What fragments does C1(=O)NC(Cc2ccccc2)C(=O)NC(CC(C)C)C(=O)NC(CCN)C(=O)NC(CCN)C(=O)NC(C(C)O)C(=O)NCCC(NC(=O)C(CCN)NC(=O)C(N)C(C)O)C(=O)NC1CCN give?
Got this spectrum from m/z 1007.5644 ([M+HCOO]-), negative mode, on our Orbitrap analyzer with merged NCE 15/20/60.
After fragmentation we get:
73.0402 (0.36), 99.0559 (0.43) C4H7N2O-, 116.0825 (0.69), 126.0667 (0.35), 152.0825 (0.44), 156.0774 (0.37), 164.0824 (0.40) C8H10N3O-, 173.1038 (1.00),
181.1089 (0.24) C8H13N4O-, 194.1286 (0.26), 199.1194 (0.44) C8H15N4O2-, 255.1562 (0.46), 273.1671 (0.36), 341.1970 (0.25), 917.5293 (0.45) C41H69N14O10-, 961.5545 (0.30) C43H73N14O11-
